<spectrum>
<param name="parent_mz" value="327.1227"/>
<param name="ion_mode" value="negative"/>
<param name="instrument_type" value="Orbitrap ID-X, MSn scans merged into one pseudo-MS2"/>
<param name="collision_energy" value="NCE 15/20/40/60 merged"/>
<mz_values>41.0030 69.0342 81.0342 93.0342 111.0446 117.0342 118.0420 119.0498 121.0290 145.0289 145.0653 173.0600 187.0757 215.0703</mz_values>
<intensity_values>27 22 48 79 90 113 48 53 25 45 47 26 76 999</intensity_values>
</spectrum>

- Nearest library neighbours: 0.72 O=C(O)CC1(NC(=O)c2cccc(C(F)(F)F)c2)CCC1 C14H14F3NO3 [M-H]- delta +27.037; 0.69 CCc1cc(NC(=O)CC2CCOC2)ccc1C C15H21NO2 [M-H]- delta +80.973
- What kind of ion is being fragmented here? [M-H]-
- Formula: C19H20O5
- Fragment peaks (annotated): 215.0703 C13H11O3-, 117.0342 C8H5O-, 111.0446 C6H7O2-
- Propose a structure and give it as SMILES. O=C1CCCC(O)=C1C(C1=C(O)CCCC1=O)c1ccc(O)cc1
